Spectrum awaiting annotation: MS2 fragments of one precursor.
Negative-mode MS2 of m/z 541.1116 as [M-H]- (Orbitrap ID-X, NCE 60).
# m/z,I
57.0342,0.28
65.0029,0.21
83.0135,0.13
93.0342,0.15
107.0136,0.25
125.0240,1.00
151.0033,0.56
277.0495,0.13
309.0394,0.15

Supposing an [M-H]- ion, M works out to 541.1116 + 1.0073 = 542.1189 Da.
How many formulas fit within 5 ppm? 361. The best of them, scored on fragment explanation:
C28H21F3O8 0.0 ppm, 100%
C23H27O13P -0.1 ppm, 100%
C30H22O10 -4.5 ppm, 100%
Candidate C30H22O10 preferred (-4.5 ppm, RDBE 20); candidates such as C28H21F3O8 achieve the same coverage only with more heteroatom kinds.
So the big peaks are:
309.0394 C17H9O6-, loss of C13H12O4
151.0033 C7H3O4-, loss of C23H18O6
125.0240 C6H5O3-, loss of C24H16O7
107.0136 C6H3O2-, loss of C24H18O8
93.0342 C6H5O-, loss of C24H16O9
65.0029 C4HO-, loss of C26H20O9
57.0342 C3H5O-, loss of C27H16O9
Natural-product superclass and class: Shikimates and Phenylpropanoids > Flavonoids
Name: Chamaejasmine; Formula: C30H22O10; SMILES: O=C1c2c(O)cc(O)cc2OC(c2ccc(O)cc2)C1C1C(=O)c2c(O)cc(O)cc2OC1c1ccc(O)cc1
